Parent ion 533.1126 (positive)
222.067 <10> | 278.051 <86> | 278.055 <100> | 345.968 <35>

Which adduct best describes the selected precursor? [2M+Na]+. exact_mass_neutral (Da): 255.0619. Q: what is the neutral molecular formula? C11H8F3N3O. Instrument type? Bruker timsTOF Pro 2. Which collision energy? 20/40/60 eV combined. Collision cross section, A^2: 201.6.
